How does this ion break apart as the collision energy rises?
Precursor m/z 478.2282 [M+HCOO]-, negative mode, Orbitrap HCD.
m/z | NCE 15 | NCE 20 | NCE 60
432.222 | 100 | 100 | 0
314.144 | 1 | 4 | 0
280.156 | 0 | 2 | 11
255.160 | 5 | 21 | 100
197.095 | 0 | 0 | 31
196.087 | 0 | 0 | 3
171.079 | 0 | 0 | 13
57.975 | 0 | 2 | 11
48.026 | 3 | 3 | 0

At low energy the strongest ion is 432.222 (C25H30N5S-), but at high energy 255.160 (C15H19N4-) outgrows it.
{"formula": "C25H31N5S", "smiles": "Cc1cccc(CCNC(=S)Nc2ccc3nc(N4CCN(C)CC4)cc(C)c3c2)c1", "name": "3-[4-METHYL-2-(4-METHYLPIPERAZIN-1-YL)QUINOLIN-6-YL]-1-[2-(3-METHYLPHENYL)ETHYL]THIOUREA"}
